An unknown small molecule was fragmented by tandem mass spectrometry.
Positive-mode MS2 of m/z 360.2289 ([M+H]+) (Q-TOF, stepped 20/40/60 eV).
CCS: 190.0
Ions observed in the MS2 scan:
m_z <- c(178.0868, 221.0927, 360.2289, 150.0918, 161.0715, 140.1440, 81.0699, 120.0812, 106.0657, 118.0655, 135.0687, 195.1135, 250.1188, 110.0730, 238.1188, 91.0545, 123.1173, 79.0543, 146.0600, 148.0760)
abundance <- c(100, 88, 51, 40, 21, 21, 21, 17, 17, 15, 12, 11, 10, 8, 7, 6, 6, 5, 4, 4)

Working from [M+H]+: M = 360.2289 - 1.0073 = 359.2216 Da.
Neutral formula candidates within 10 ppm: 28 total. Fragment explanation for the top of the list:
C20H29N3O3 +2.0 ppm, 94%
C18H31F2N3S +2.6 ppm, 52%
C14H30N7O2P +4.9 ppm, 72%
C13H26FN9O2 +6.3 ppm, 67%
With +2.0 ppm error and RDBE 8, C20H29N3O3 fits the fragments better than the alternatives.
MS2 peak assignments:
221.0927 C11H13N2O3+, loss of C9H17N
178.0868 C10H12NO2+, loss of C10H18N2O
161.0715 C9H9N2O+, loss of C11H21NO2
150.0918 C9H12NO+, loss of C11H18N2O2
140.1440 C9H18N+, loss of C11H12N2O3
Here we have N-{[3-(2-methoxyacetamido)phenyl]methyl}-9-azabicyclo[6.2.0]decane-9-carboxamide, C20H29N3O3, whose SMILES is COCC(=O)Nc1cccc(CNC(=O)N2CC3CCCCCCC32)c1.
